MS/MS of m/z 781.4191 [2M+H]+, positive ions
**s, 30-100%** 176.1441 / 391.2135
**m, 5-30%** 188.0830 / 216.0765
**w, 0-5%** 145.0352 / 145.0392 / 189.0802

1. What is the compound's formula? C23H26N4O2
2. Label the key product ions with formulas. 391.2135 C23H27N4O2+; 188.0830 C10H10N3O+; 176.1441 C12H18N+
3. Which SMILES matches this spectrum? CC(NC(=O)c1[nH]nc2ccccc12)C(=O)N1CC(c2ccccc2)C(C)(C)C1
4. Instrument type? Bruker timsTOF Pro 2
5. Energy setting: 20/40/60 eV combined
6. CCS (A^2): 286.9
